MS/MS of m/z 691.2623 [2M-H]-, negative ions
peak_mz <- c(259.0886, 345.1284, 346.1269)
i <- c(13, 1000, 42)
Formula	C18H22N2O3S
Rdbe	9
Smiles	CCN(CC(C)C(=O)O)C(=O)c1sc(Cc2ccccc2)nc1C
Instrument	Bruker timsTOF Pro 2
Collision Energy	20 eV
Ccs	257.3
